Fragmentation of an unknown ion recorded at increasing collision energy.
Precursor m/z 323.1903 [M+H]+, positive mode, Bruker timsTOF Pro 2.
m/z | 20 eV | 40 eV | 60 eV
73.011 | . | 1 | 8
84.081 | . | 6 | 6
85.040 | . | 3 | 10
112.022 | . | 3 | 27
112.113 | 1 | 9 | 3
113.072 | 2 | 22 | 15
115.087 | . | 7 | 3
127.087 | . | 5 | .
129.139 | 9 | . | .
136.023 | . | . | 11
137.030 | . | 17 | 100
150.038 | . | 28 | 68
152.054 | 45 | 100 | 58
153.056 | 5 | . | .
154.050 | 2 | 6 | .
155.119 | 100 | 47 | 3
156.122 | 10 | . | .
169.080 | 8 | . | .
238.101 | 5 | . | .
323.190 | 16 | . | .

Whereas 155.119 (C8H15N2O+) is the most intense fragment under gentle conditions, 137.030 (C7H7NS+) prevails under harsh ones.
Fragments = 155.119 C8H15N2O+, 152.054 C8H10NS+, 150.038 C8H8NS+, 137.030 C7H7NS+, 136.023 C7H6NS+, 113.072 C5H9N2O+, 112.022 C5H6NS+, 85.040 C3H5N2O+
Formula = C16H26N4OS
Smiles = CCN(CCNC(=O)NC(c1ncc(C)s1)C1CC1)C1CC1
